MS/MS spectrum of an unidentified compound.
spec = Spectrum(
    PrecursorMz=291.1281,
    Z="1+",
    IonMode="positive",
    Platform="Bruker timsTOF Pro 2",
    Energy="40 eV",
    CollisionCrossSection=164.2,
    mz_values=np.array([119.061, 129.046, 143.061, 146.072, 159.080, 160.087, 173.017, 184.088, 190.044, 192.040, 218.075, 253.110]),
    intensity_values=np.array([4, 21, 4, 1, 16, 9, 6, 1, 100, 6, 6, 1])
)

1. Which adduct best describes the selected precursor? [M+H]+
2. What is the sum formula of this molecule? C14H18N4OS
3. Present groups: amide; aniline nitrogen; thioether; benzene ring; pyrimidine
4. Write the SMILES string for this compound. CC(SCc1nc(N)c2ccccc2n1)C(=O)N(C)C
5. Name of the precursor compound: 2-{[(4-aminoquinazolin-2-yl)methyl]sulfanyl}-N,N-dimethylpropanamide
